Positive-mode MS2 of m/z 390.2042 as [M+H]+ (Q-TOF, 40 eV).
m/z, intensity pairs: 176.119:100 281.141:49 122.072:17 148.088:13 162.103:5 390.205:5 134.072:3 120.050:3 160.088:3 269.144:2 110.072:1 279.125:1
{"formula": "C21H23N7O", "smiles": "C1C(Nc2ccc(C(=O)Nc3ccccc3)nn2)CCCN1c1ccc(C)nn1"}
